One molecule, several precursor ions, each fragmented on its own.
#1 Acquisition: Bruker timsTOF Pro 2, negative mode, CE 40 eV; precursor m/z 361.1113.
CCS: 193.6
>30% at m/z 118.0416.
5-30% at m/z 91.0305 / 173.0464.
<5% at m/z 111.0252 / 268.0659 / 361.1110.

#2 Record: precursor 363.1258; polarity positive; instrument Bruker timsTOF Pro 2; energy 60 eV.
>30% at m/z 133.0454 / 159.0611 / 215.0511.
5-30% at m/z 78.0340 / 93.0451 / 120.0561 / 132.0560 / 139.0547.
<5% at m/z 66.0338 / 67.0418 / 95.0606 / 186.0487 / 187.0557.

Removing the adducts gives 362.1186 from 361.1113 as [M-H]-; 362.1185 from 363.1258 as [M+H]+.
- Based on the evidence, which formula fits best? C20H15FN4O2
- What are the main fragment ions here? from the [M+H]+ precursor, 215.0511 C13H8FO2+, 159.0611 C11H8F+, 139.0547 C11H7+, 132.0560 C7H6N3+, 120.0561 C6H6N3+
- SMILES: O=C(NCc1nnc2ccccn12)c1ccc(Oc2ccc(F)cc2)cc1
